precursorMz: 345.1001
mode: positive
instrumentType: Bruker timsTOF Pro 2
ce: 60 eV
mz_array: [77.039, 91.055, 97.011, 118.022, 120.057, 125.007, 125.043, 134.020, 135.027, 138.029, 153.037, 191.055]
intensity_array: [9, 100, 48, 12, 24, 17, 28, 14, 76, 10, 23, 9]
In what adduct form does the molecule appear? [M+H]+
neutral_monoisotopic_mass: 344.0919
Identify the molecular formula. C14H15F3N4OS
Functional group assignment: amide; thiophene; trifluoromethyl
Putative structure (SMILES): CC(C)c1ccsc1C(=O)N1CCn2c(nnc2C(F)(F)F)C1
